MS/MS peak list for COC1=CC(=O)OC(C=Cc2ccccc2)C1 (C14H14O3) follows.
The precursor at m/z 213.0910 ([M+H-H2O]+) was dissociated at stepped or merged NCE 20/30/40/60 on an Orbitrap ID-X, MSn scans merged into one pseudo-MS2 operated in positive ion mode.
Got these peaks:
- intense: 153.070 [C12H9+], 152.062 [C12H8+], 213.091 [C14H13O2+]
- moderate: 185.096 [C13H13O+], 170.073 [C12H10O+], 181.065 [C13H9O+], 151.054 [C12H7+], 127.054 [C10H7+]
